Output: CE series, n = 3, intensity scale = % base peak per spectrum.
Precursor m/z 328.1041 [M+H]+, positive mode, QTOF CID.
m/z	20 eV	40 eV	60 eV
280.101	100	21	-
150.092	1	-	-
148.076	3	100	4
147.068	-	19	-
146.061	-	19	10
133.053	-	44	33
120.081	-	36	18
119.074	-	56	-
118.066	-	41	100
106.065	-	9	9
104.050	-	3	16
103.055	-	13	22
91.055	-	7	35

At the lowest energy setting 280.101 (C14H18NO3S+) is the base peak; at the highest, 118.066 (C8H8N+) is.
FORMULA	C15H21NO3S2
NAME	2-(cyclopentanesulfonyl)-N-{3-[(methylsulfanyl)methyl]phenyl}acetamide
SMILES	CSCc1cccc(NC(=O)CS(=O)(=O)C2CCCC2)c1
